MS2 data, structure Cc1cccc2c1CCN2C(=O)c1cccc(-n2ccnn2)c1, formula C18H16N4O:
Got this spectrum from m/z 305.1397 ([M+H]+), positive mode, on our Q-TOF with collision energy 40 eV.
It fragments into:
116.0500 100 C8H6N+
144.0449 72 C9H6NO+
75.0236 21 C6H3+
89.0393 21 C7H5+
142.0653 6 C10H8N+
104.0264 5
235.0993 5 C14H11N4+
145.0632 5 C10H9O+
182.0602 4
193.0888 3 C14H11N+
132.0817 3 C9H10N+
154.0649 2
74.0154 2 C6H2+
Collision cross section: 175.6
